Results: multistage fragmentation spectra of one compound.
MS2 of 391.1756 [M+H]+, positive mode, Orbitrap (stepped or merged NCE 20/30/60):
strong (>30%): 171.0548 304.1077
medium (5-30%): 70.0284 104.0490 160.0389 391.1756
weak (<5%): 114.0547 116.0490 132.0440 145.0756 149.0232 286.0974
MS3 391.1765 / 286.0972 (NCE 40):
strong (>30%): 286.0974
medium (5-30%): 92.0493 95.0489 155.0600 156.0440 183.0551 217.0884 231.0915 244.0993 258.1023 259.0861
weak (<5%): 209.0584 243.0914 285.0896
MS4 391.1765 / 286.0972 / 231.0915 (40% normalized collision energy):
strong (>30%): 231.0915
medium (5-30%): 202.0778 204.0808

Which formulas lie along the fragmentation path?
C22H23N4O3+, minus C4H11NO2 gives C18H12N3O+, minus C2HNO gives C16H11N2+
FORMULA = C22H22N4O3
SMILES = Cc1c(NC(=O)c2cnn(-c3ccccc3)c2)cccc1C(=O)N1CCOCC1
